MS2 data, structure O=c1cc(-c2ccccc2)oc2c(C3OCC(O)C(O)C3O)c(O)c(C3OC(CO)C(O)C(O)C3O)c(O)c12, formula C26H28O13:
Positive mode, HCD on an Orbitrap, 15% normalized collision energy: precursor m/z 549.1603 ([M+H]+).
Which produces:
(531.148, 999)
(549.159, 705)
(429.117, 559)
(441.117, 490)
(513.138, 407)
(483.128, 366)
(453.118, 341)
(465.117, 239)
(495.127, 208)
(435.107, 128)
(381.096, 116)
(411.107, 114)
(477.117, 108)
(399.107, 97)
(393.096, 95)
(423.105, 43)
(363.085, 28)
(405.096, 28)
